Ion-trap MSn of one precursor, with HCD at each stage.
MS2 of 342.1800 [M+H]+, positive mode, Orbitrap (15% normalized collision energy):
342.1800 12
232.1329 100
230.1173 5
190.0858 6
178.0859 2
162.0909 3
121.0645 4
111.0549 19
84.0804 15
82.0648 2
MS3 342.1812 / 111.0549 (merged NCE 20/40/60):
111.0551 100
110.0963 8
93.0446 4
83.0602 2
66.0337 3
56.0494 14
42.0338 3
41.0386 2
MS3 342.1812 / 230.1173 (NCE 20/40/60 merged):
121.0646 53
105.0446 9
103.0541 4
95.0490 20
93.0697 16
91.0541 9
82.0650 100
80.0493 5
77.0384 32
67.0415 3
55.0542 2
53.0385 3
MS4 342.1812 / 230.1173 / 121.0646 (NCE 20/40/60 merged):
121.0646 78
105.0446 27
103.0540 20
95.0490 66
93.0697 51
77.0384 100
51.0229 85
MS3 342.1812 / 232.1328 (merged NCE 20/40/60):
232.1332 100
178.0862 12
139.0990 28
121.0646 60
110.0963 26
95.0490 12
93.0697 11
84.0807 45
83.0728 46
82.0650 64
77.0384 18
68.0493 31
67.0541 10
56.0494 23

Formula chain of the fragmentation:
C19H24N3O3+, minus C14H17NO2 gives C5H7N2O+
C19H24N3O3+, minus C5H8N2O gives C14H16NO2+, minus C6H7NO gives C8H9O+
C19H24N3O3+, minus C5H6N2O gives C14H18NO2+
FORMULA: C19H23N3O3
SMILES: Cc1cnc(OC2CCN(C(=O)C(C)Oc3ccccc3)CC2)nc1
